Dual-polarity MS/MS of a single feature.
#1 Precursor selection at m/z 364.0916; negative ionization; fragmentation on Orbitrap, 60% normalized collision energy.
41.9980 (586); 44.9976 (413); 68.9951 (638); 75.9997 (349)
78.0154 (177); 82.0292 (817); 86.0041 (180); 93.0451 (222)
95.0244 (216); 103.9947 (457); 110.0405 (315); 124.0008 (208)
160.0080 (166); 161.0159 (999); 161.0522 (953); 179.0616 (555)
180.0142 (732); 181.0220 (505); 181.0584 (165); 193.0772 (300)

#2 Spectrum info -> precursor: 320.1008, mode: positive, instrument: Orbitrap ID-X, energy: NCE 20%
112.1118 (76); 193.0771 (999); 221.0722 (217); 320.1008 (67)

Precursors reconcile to 319.0934 from 364.0916 as [M+HCOO]-, 319.0935 from 320.1008 as [M+H]+.
{"formula": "C13H13F4N3O2", "fragments": "from the [M+H]+ precursor, 221.0722 C11H10FN2O2+; 193.0771 C10H10FN2O+", "smiles": "O=C(CN1CCN(c2ccc(F)cc2)C1=O)NCC(F)(F)F"}
